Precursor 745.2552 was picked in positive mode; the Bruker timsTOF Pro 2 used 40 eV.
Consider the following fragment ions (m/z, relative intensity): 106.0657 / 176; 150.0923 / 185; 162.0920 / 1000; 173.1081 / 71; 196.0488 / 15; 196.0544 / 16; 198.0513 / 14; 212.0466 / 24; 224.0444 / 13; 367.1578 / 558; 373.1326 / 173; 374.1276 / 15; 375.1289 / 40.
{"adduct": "[2M+H]+", "formula": "C20H21ClN2O3", "fragments": "173.1081 C11H13N2+, 162.0920 C10H12NO+, 150.0923 C9H12NO+, 106.0657 C7H8N+", "groups": "amide; benzene ring; aryl chloride", "smiles": "CCNC(=O)c1ccc(CNC(=O)Cc2cc(Cl)cc3c2OCC3)cc1"}
